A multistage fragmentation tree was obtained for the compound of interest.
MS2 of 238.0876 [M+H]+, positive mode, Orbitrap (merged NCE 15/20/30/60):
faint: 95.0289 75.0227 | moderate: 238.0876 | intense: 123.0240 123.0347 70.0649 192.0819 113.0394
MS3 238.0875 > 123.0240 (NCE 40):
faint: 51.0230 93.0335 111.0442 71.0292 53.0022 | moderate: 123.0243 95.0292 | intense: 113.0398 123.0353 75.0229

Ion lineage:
C12H13FNO3+ -(C5H9NO2)-> C7H4FO+
Q: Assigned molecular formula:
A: C12H12FNO3
Q: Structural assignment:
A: O=C(O)C1CCCN1C(=O)c1ccc(F)cc1
